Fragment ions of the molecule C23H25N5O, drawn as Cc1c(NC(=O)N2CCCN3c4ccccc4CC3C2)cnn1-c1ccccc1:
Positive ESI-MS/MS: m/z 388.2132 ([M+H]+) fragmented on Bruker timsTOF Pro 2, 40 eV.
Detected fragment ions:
s (>30%): 200.0826
m (5-30%): 144.0812 / 146.0968 / 157.0764 / 161.1079 / 189.1392
w (<5%): 130.0654 / 132.0802 / 158.0839 / 170.0974 / 172.0874
